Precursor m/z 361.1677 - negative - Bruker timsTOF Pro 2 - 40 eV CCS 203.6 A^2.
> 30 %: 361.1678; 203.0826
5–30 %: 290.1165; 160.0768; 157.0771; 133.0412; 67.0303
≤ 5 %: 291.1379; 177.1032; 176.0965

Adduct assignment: [M-H]-
Exact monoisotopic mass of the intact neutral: 362.1743
Candidate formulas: C14H22N10S (0.0 ppm), C21H22N4O2 (+1.9 ppm), C11H20F2N10O2 (+3.0 ppm), C12H25F3N4O5 (-7.5 ppm), C18H23F5N2 (-8.7 ppm); 68 CHNOPSFCl formulas within 10 ppm
Formula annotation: C21H22N4O2
What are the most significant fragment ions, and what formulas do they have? 203.0826 C11H11N2O2-, 177.1032 C10H13N2O-, 160.0768 C10H10NO-, 157.0771 C10H9N2-, 133.0412 C7H5N2O-, 67.0303 C3H3N2-
Which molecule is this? N-[4-(2-methylpropanamido)phenyl]-4-[(1H-pyrazol-1-yl)methyl]benzamide
Propose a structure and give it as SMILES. CC(C)C(=O)Nc1ccc(NC(=O)c2ccc(Cn3cccn3)cc2)cc1
